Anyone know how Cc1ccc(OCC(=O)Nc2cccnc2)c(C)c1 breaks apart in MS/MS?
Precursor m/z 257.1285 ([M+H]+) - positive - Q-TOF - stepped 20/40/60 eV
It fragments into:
(67.0418,8);
(80.0494,3);
(93.0449,3);
(93.0574,5);
(94.0527,26);
(95.0601,12);
(107.0607,26);
(121.0403,4);
(135.0559,100);
(257.1290,37)
Ion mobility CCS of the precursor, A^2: 167.6
